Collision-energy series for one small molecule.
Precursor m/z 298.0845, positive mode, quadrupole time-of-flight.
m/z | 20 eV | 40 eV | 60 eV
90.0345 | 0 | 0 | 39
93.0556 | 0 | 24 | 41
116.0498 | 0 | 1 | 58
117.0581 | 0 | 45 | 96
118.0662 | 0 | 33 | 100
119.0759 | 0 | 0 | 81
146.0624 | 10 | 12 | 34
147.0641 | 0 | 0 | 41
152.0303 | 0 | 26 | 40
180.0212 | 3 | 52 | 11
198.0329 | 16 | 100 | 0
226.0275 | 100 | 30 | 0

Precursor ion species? [M+H]+
Identify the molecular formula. C14H16ClNO4
Title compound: 2-chloro-5-[2-(cyclopropylmethoxy)propanamido]benzoic acid
Annotated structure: CC(OCC1CC1)C(=O)Nc1ccc(Cl)c(C(=O)O)c1
